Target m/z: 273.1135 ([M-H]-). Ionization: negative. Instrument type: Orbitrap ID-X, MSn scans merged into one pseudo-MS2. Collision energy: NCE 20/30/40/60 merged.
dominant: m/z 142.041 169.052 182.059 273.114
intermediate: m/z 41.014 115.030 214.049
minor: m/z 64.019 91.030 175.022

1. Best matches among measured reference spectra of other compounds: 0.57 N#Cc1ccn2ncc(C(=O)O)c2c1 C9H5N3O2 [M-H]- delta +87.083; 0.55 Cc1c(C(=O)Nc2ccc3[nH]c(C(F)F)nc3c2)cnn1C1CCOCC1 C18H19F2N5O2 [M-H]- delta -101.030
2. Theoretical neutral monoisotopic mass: 274.1218
3. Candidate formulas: C8H20ClFN4O3 (-0.1 ppm), C9H15F5N4 (-3.3 ppm), C17H14N4 (-3.9 ppm), C11H19ClN4O2 (+4.1 ppm); 12 CHNOPSFCl formulas within 5 ppm
4. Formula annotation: C17H14N4
5. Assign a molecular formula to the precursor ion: C17H13N4-
6. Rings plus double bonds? 13
7. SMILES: N#Cc1ccc2ncnc(NCCc3ccccc3)c2c1
8. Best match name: Senexin A
